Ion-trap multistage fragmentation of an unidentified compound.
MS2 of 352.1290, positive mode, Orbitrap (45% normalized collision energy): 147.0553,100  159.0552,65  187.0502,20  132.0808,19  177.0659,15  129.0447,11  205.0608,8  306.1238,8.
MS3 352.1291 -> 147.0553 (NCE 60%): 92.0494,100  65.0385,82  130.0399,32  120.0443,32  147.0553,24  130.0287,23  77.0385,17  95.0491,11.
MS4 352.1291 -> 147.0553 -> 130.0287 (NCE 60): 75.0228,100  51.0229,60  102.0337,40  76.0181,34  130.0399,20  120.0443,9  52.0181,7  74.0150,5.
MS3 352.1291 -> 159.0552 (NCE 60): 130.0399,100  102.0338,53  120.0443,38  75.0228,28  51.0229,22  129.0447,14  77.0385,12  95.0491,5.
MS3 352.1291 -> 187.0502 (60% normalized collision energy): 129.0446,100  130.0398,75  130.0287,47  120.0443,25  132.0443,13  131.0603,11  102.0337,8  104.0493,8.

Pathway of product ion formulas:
C19H18N3O4+ -(C11H11NO3)-> C8H7N2O+ -(H3N)-> C8H4NO+
C19H18N3O4+ -(C10H11NO3)-> C9H7N2O+
C19H18N3O4+ -(C9H11NO2)-> C10H7N2O2+
1. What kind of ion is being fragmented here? [M+H]+
2. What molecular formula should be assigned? C19H17N3O4
3. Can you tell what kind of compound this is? Carboxylic acids and derivatives / Amino acids, peptides, and analogues
4. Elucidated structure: O=C(Cn1cnc2ccccc2c1=O)NC(Cc1ccccc1)C(=O)O
